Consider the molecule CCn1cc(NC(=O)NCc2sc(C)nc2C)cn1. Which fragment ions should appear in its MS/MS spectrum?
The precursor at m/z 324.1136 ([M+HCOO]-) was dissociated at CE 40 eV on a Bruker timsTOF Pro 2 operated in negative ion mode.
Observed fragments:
(141.0506) 6 [C6H9N2S-]
(141.0469) 6
(126.0012) 78
(112.0221) 100 [C5H6NS-]
(110.0717) 25 [C5H8N3-]
(108.0204) 4 [C4H2N3O-]
(100.0225) 5 [C4H6NS-]
(82.0286) 2
(81.0319) 17
(74.0067) 13
(70.9953) 9
Collision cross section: 191.2
